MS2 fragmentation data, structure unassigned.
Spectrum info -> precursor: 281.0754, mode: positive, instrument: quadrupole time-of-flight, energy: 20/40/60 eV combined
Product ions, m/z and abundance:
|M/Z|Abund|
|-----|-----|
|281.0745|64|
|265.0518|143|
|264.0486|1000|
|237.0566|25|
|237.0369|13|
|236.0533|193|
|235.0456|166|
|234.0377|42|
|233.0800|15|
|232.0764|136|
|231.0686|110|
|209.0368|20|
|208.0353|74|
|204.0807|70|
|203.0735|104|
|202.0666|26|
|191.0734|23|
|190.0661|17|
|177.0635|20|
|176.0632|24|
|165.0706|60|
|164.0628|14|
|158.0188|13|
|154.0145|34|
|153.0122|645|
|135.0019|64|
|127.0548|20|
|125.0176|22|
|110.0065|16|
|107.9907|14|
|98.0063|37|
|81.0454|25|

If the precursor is [M+H]+, then M = 281.0754 - 1.0073 = 280.0681 Da.
Q: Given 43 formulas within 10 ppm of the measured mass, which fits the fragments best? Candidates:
C13H13FN2O2S -0.2 ppm, 73%
C16H12N2OS +3.9 ppm, 92%
C6H16ClF2N4O2P +4.9 ppm, 71%
C5H12ClF3N6O2 +6.7 ppm, 70%
Fragment-based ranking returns C16H12N2OS; error = +3.9 ppm, RDBE = 12.
The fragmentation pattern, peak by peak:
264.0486 C16H10NOS+, loss of ammonia (H3N)
236.0533 C15H10NS+, loss of formamide (or NH3 + CO) (CH3NO)
235.0456 C15H9NS+, loss of CH4NO
153.0122 C6H5N2OS+, loss of C10H8
135.0019 C6H3N2S+, loss of C10H10O
Here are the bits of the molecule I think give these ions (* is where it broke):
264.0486 *C(=O)c1cccnc1Sc1ccc2ccccc2c1
236.0533 *c1cccnc1Sc1ccc2ccccc2c1
235.0456 *c1cccnc1Sc1ccc2ccccc2c1
153.0122 *Sc1ncccc1C(N)=O
Result: 2-(naphthalen-2-ylsulfanyl)pyridine-3-carboxamide | C16H12N2OS | NC(=O)c1cccnc1Sc1ccc2ccccc2c1
